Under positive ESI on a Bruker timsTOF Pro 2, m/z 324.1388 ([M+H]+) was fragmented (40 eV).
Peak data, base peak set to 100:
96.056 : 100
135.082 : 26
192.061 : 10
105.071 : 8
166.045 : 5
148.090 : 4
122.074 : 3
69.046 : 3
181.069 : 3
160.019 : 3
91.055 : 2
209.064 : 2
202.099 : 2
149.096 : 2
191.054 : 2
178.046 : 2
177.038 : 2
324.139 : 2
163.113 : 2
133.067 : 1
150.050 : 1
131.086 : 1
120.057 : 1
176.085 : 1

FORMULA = C15H21N3O3S
SMILES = COc1cc(C(C)C)c(S(=O)(=O)Nc2cnn(C)c2)cc1C
